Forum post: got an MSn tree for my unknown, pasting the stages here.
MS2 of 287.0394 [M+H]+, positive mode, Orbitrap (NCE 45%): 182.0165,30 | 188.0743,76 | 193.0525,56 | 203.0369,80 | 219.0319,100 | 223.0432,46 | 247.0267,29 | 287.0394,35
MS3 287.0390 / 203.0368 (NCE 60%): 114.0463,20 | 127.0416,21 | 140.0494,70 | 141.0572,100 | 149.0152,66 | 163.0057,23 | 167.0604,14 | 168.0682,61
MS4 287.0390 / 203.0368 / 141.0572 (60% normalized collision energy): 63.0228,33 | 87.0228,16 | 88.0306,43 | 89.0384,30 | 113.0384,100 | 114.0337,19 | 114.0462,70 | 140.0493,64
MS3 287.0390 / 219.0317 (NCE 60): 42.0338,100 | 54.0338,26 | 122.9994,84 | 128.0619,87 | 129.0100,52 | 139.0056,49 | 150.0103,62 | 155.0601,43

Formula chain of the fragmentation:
C12H10ClF2N2O2+, minus CH2F2O2 gives C11H8ClN2+
C12H10ClF2N2O2+, minus CH2F2O gives C11H8ClN2O+
Formula	C12H9ClF2N2O2
Smiles	C(F)(F)c1c(C(=O)O)c(C)nn1-c1cccc(Cl)c1
